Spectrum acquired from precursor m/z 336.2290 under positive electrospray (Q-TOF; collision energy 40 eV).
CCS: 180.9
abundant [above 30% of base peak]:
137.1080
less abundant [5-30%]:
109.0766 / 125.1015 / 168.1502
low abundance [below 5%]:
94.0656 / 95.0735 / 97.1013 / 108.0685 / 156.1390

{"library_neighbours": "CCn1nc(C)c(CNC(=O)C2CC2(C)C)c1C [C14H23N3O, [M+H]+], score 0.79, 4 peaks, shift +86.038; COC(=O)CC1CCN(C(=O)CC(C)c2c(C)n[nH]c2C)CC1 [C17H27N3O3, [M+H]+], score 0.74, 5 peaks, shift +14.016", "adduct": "[M+H]+", "formula": "C18H29N3O3", "fragments": "168.1502 C9H18N3+; 137.1080 C8H13N2+; 109.0766 C6H9N2+", "smiles": "CCn1nc(C)c(CN(C)C(=O)C2(C(=O)O)C(C)(C)C2(C)C)c1C"}
